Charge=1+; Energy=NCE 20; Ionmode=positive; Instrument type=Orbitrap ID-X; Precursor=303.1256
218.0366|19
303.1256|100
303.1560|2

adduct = [M+H]+
formula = C17H19ClN2O
neutral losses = C5H11N (piperidine) to 218.0366
smiles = Clc1ccccc1Oc1ncccc1CN1CCCCC1
